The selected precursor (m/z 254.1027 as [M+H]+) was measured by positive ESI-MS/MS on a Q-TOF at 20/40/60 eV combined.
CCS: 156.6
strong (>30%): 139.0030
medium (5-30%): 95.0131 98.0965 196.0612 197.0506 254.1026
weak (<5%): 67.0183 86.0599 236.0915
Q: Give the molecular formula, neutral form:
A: C12H15NO5
Q: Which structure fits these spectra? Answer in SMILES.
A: CC1CN(C(=O)c2ccc(C(=O)O)o2)C(C)CO1
